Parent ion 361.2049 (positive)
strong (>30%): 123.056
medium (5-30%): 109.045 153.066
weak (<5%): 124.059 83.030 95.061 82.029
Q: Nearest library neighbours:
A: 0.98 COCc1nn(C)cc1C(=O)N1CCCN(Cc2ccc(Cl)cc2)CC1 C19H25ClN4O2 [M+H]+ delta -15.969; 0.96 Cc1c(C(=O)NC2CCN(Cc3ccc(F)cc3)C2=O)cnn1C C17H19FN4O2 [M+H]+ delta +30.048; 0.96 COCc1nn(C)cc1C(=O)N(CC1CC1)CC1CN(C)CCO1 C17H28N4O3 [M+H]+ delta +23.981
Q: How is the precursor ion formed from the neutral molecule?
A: [M+H]+
Q: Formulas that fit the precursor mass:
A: C14H28F4N4S (+1.5 ppm), C19H25FN4O2 (+4.1 ppm), C19H33FOS2 (+5.4 ppm), C14H28N6O3S (+9.1 ppm); 47 CHNOPSFCl formulas within 10 ppm
Q: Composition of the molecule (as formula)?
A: C19H25FN4O2
Q: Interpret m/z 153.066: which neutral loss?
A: C12H17FN2
Q: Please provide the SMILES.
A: COCc1nn(C)cc1C(=O)N1CCCN(Cc2ccc(F)cc2)CC1
Q: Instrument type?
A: Bruker timsTOF Pro 2
Q: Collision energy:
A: 60 eV
